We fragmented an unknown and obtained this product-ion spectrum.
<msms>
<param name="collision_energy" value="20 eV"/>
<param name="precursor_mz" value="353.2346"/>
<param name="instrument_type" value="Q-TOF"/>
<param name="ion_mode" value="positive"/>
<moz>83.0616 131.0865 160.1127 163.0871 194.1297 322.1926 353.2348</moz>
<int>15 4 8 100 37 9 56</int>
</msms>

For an [M+H]+ ion, the uncharged species has mass 353.2346 - 1.0073 = 352.2273 Da.
Tolerance 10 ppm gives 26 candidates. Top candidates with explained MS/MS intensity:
C18H29FN4O2 -0.4 ppm, 92%
C21H28N4O +2.9 ppm, 92%
C18H32N4OS -6.7 ppm, 86%
Rather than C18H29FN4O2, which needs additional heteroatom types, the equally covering C21H28N4O is selected (+2.9 ppm, RDBE 10).
Peak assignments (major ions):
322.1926 C20H24N3O+, loss of methylamine (CH5N)
194.1297 C10H16N3O+, loss of C11H13N
163.0871 C9H11N2O+, loss of C12H18N2
160.1127 C11H14N+, loss of C10H15N3O
131.0865 C10H11+, loss of C11H18N4O
83.0616 C4H7N2+, loss of C17H22N2O
Record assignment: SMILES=CN1C(=O)CCC(CNCc2cccc(C3CC3)c2)C1c1nccn1C; formula=C21H28N4O
FYI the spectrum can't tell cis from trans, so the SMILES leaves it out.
